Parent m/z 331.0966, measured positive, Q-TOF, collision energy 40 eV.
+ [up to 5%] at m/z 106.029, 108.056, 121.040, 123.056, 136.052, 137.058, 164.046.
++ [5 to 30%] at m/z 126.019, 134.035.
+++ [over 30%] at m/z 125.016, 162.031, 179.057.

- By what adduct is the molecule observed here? [M+H]+
- Monoisotopic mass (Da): 330.0884
- What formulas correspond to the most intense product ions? 179.057 C7H7N4O2+; 162.031 C7H4N3O2+; 125.016 C7H6Cl+
- m/z 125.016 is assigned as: C7H6Cl+
- Which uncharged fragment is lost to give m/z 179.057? C9H9Cl
- Diagnostic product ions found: 125.016 = chlorobenzyl
- Assigned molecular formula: C16H15ClN4O2
- Functional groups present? amide; benzene ring; pyridine; aryl chloride
- SMILES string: C(=O)(NC(CC)c1cccc(Cl)c1)c1ccc2n[nH]c(=O)n2c1
